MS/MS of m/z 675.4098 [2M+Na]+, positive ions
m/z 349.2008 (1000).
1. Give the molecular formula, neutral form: C19H26N4O
2. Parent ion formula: C38H52N8NaO2+
3. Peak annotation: 349.2008 C19H26N4NaO+
4. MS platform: Bruker timsTOF Pro 2
5. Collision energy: 40 eV
6. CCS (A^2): 265.9
